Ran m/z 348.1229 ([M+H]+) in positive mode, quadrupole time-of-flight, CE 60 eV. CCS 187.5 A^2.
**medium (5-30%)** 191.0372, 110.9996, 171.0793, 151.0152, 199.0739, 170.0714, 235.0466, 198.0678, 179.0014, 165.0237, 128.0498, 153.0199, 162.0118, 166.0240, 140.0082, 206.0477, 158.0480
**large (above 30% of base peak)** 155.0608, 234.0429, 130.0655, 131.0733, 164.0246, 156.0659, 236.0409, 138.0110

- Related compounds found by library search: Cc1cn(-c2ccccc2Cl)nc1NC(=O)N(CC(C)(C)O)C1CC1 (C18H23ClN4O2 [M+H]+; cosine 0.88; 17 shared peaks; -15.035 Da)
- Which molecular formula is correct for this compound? C16H18ClN5O2
- Putative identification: N-[1-(2-chlorophenyl)-4-methyl-1H-pyrazol-3-yl]-3-ethyl-4-oxoimidazolidine-1-carboxamide
- SMILES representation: N1(C(=O)Nc2nn(-c3ccccc3Cl)cc2C)CC(=O)N(CC)C1
